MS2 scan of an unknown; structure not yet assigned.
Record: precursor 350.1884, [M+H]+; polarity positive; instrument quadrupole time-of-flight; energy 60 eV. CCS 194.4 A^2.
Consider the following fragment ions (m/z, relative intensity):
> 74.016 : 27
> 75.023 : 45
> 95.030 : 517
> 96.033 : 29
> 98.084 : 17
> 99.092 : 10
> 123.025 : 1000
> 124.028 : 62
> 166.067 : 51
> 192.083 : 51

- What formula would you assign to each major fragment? 166.067 C9H9FNO+; 123.025 C7H4FO+; 95.030 C6H4F+
- m/z 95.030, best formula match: C6H4F+
- What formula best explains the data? C18H24FN3O3
- DBE: 8
- Please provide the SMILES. O=C(CN1CCN(C(=O)c2cccc(F)c2)CC1)NCC1CCCO1
